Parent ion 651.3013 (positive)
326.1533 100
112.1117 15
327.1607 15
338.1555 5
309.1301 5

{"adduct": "[2M+H]+", "formula": "C15H23N3O3S", "precursor_ion": "C30H47N6O6S2+", "fragments": "326.1533 C15H24N3O3S+; 112.1117 C7H14N+", "rdbe": "6", "smiles": "CC(N)C1CCCCN1C(=O)c1cccc(CS(N)(=O)=O)c1", "instrument": "Bruker timsTOF Pro 2", "collision_energy": "40 eV", "ccs": "244.0"}
